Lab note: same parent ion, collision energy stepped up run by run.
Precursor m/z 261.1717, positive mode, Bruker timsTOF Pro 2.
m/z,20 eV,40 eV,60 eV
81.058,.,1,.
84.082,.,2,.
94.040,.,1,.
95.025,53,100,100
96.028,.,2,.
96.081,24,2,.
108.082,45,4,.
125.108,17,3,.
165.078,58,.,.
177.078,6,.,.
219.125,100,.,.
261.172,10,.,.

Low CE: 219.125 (C11H15N4O+) most intense. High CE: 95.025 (C4H3N2O+) most intense.
Ionized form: [M+H]+
Assigned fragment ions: 219.125 C11H15N4O+, 165.078 C7H9N4O+, 125.108 C7H13N2+, 108.082 C7H10N+, 96.081 C6H10N+, 95.025 C4H3N2O+
Anyone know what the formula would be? C14H20N4O
Can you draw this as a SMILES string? C(C)(C)n1nccc1C(=O)N(CCC#N)CC1CC1
Compound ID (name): N-(2-cyanoethyl)-N-(cyclopropylmethyl)-1-(propan-2-yl)-1H-pyrazole-5-carboxamide
